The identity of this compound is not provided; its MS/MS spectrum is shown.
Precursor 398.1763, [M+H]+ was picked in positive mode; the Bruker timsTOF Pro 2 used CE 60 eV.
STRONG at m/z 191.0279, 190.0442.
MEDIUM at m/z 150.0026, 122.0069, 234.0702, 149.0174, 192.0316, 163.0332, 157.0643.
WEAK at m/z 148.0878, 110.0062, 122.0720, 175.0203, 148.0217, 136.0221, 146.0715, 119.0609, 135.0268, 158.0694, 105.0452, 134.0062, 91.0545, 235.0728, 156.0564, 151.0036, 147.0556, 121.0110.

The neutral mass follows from [M+H]+ as 398.1763 - 1.0073 = 397.1690 Da.
Candidate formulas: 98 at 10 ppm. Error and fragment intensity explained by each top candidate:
C13H22F3N7O4 +1.2 ppm, 95%
C19H23N7OS +1.4 ppm, 99%
C16H24FN7O2S -1.5 ppm, 97%
C17H28N5O2PS -2.8 ppm, 97%
C18H28ClN5OS -3.2 ppm, 97%
Given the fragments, C19H23N7OS is the most plausible formula (+1.4 ppm; RDBE 12).
MS2 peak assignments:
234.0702 C11H12N3OS+, loss of C8H12N4
191.0279 C9H7N2OS+, loss of C10H17N5
190.0442 C9H8N3S+, loss of C10H16N4O
163.0332 C8H7N2S+, loss of C11H17N5O
149.0174 C7H5N2S+, loss of C12H19N5O
The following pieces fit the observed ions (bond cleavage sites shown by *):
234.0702 *CCNC(=O)c1cn(C)nc1-c1cccs1
191.0279 *C(=O)c1cn(C)nc1-c1cccs1
163.0332 *c1cn(C)nc1-c1cccs1
149.0174 *c1cn(*)nc1-c1cccs1
Output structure Cn1cc(C(=O)NCCN2CCN(c3ncccn3)CC2)c(-c2cccs2)n1, formula C19H23N7OS.
